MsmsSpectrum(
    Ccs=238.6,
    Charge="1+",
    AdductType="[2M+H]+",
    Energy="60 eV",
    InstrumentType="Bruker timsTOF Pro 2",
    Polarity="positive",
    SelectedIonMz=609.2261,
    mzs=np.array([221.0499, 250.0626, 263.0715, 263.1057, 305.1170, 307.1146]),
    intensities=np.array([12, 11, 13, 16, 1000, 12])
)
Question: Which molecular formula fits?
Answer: C15H17ClN4O
Question: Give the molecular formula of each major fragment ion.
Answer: 305.1170 C15H18ClN4O+
Question: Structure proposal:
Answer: CC(=O)Nc1ccc(Cl)c(-c2nnc3n2CCCCC3)c1
